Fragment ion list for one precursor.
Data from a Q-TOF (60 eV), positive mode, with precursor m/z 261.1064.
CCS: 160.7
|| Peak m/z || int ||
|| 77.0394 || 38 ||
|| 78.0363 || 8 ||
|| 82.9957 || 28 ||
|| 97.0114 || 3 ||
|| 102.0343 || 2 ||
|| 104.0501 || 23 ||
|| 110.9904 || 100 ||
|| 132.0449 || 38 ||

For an [M+H]+ ion, the uncharged species has mass 261.1064 - 1.0073 = 260.0991 Da.
25 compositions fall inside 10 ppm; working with C14H16N2OS (+3.0 ppm; RDBE 8).
Peak-by-peak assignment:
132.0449 C8H6NO+, loss of C6H11NS
110.9904 C5H3OS+, loss of C9H14N2
104.0501 C7H6N+, loss of C7H11NOS
82.9957 C4H3S+, loss of C10H14N2O
77.0394 C6H5+, loss of C8H12N2OS; phenyl
Pretty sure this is c1cscc1C(=O)Nc1ccccc1CNCC - formula checks out as C14H16N2OS.
